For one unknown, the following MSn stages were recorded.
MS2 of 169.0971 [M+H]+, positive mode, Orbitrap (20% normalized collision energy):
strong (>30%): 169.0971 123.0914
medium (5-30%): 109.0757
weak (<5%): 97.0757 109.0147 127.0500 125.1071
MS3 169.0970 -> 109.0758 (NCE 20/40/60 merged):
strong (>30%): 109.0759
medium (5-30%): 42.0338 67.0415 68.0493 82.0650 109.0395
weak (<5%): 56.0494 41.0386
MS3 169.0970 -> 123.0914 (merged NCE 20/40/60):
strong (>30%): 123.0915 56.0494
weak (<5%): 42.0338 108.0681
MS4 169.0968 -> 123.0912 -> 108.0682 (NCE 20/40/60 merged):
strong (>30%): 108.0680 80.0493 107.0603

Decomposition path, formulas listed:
C8H13N2O2+ -(C2H4O2)-> C6H9N2+
C8H13N2O2+ -(CH2O2)-> C7H11N2+ -(CH3)-> C6H8N2+
Q: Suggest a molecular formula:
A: C8H12N2O2
Q: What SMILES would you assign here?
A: Cc1nn(C)c(C)c1CC(=O)O
